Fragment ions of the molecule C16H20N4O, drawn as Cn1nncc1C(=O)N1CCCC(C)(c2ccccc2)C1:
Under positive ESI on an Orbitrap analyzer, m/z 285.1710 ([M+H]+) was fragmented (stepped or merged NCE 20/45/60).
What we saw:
#MZ	Abundance	ion
81.0696	3	C6H9+
84.0804	6	C5H10N+
91.0538	42	C7H7+
105.0695	10	C8H9+
117.0695	14	C9H9+
129.0695	3	C10H9+
131.0851	4	C10H11+
146.0961	3	C10H12N+
160.1117	4	C11H14N+
174.1274	3	C12H16N+
202.1224	6	C13H16NO+
285.1711	100	C16H21N4O+
